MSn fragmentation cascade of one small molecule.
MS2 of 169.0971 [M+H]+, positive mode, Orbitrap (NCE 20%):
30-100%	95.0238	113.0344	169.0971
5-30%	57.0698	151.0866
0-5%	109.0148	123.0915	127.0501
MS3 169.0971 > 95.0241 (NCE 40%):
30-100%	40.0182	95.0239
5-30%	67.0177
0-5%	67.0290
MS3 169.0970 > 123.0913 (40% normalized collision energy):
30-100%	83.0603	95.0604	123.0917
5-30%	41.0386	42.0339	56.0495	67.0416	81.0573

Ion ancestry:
C8H13N2O2+ -(C4H10O)-> C4H3N2O+
C8H13N2O2+ -(CH2O2)-> C7H11N2+
Neutral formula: C8H12N2O2. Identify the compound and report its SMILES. CCC(C)n1ccc(C(=O)O)n1.
